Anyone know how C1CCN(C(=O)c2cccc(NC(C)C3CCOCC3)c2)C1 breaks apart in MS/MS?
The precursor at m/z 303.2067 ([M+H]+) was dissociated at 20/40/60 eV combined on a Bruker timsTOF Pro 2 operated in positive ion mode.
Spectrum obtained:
67.0547 [2] C5H7+
69.0702 [3] C5H9+
83.0858 [2] C6H11+
92.0500 [18] C6H6N+
95.0861 [13] C7H11+
98.0607 [12] C5H8NO+
113.0968 [23] C7H13O+
118.0655 [3] C8H8N+
119.0736 [15] C8H9N+
120.0451 [38] C7H6NO+
191.1185 [100] C11H15N2O+
232.1331 [7] C14H18NO2+
303.2070 [73] C18H27N2O2+
Ion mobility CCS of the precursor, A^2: 175.1
